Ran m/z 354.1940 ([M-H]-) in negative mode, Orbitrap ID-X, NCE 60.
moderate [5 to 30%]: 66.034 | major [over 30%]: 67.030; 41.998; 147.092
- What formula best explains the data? C19H25N5O2
- Functional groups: amide, alcohol, pyrazole, pyrimidine
- Which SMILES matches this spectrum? Cc1nc(C2CC2)nc(C)c1C(=O)NC1CC(Cn2cccn2)CC1O
